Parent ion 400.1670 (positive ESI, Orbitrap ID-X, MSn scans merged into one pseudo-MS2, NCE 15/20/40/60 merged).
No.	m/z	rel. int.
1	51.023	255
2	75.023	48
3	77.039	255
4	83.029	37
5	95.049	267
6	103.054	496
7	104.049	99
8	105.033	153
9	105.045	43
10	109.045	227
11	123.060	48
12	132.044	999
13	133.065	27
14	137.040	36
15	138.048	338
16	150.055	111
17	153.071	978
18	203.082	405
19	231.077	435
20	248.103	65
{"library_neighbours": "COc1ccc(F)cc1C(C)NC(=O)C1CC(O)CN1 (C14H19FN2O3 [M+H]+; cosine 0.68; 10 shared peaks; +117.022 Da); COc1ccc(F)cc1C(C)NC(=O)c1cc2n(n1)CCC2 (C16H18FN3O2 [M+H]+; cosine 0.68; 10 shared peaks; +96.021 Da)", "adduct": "[M+H]+", "candidate_formulas": "C21H28ClF2NS (-0.5 ppm), C21H22FN3O4 (+0.7 ppm), C20H27ClFNO4 (-3.9 ppm); 57 CHNOPSFCl formulas within 5 ppm", "formula": "C21H22FN3O4", "fragments": "231.077 C12H11N2O3+; 203.082 C11H11N2O2+; 153.071 C9H10FO+; 138.048 C8H7FO+; 132.044 C8H6NO+; 109.045 C7H6F+; 103.054 C8H7+; 77.039 C6H5+", "smiles": "CCn1c(=O)c2ccccc2n(CC(=O)NC(C)c2cc(F)ccc2OC)c1=O"}
